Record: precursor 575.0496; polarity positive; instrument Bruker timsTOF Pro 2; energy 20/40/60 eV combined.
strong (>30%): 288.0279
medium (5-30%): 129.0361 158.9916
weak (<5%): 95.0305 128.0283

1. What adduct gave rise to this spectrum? [2M+H]+
2. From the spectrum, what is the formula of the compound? C10H10FN3O2S2
3. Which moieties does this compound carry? sulfonamide, benzene ring, aryl fluoride
4. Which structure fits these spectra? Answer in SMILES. CCc1nnc(NS(=O)(=O)c2ccccc2F)s1
5. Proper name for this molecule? N-(5-ethyl-1,3,4-thiadiazol-2-yl)-2-fluorobenzene-1-sulfonamide
